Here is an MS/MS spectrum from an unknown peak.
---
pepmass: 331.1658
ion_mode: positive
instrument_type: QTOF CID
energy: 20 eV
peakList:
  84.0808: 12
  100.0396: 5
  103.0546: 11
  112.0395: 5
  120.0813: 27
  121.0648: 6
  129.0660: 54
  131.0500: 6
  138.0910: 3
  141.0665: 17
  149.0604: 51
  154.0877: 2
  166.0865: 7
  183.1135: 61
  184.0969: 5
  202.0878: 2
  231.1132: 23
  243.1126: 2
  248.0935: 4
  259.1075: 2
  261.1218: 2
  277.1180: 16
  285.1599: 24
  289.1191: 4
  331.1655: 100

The [M+H]+ assignment implies a neutral mass of 331.1658 - 1.0073 = 330.1585 Da.
Only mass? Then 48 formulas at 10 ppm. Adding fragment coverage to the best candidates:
C11H22N8O2S -0.4 ppm, 99%
C18H22N2O4 +1.7 ppm, 100%
C11H19FN8O3 +6.4 ppm, 99%
best_formula=C18H22N2O4 ppm_error=+1.7 rdbe=9
Product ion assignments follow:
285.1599 C17H21N2O2+, loss of formic acid (or H2O + CO) (CH2O2)
183.1135 C9H15N2O2+, loss of C9H8O2
149.0604 C9H9O2+, loss of C9H14N2O2
129.0660 C5H9N2O2+, loss of C13H14O2
120.0813 C8H10N+, loss of C10H13NO4
Here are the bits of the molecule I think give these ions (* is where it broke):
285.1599 *C(C)(NC(=O)C1CC(=O)N(CC2CC2)C1)c1ccccc1
183.1135 *NC(=O)C1CC(=O)N(CC2CC2)C1
149.0604 *C(C)(C(=O)O)c1ccccc1
129.0660 *NC(=O)C1CC(=O)N(*)C1
Answer: C18H22N2O4, CC(NC(=O)C1CC(=O)N(CC2CC2)C1)(C(=O)O)c1ccccc1
